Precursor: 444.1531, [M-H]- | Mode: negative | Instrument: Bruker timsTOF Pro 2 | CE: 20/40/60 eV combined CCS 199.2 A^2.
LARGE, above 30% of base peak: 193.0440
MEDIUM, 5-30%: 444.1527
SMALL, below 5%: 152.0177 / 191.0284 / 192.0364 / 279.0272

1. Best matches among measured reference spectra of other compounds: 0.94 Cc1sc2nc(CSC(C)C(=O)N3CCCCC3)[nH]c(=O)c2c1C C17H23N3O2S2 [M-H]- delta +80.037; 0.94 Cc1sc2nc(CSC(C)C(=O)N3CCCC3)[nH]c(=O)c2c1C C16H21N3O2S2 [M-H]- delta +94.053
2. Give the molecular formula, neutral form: C21H27N5O2S2
3. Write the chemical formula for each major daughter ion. 193.0440 C9H9N2OS-
4. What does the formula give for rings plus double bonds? 11
5. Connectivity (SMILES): n1(C)cc(C2CCCCN2C(=O)C(C)SCc2nc3sc(C)c(C)c3c(=O)[nH]2)cn1
